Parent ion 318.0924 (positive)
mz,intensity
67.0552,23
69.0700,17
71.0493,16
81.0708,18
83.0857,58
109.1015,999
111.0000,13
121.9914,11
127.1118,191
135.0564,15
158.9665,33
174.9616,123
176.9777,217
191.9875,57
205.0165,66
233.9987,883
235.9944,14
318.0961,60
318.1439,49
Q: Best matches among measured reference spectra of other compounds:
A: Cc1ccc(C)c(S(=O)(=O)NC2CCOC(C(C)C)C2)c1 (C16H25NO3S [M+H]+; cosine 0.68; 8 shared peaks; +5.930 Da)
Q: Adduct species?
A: [M+H-H2O]+
Q: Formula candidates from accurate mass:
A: C14H22ClNO4S (-0.4 ppm), C11H17N3O9 (-2.4 ppm), C10H15ClF5N5 (+6.2 ppm), C14H19ClFNO5 (+6.3 ppm); 76 CHNOPSFCl formulas within 10 ppm
Q: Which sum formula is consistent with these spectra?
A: C14H22ClNO4S
Q: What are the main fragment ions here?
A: 233.9987 C8H9ClNO3S+; 191.9875 C6H7ClNO2S+; 176.9777 C6H6ClO2S+; 174.9616 C6H4ClO2S+; 158.9665 C6H4ClOS+; 127.1118 C8H15O+; 109.1015 C8H13+; 83.0857 C6H11+
Q: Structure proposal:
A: CC(C)(C)C(O)CC(CO)NS(=O)(=O)c1ccccc1Cl
Q: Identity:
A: 2-chloro-N-(1,4-dihydroxy-5,5-dimethylhexan-2-yl)benzene-1-sulfonamide
Q: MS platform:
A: Bruker timsTOF Pro 2
Q: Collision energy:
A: 20 eV
Q: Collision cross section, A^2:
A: 174.4
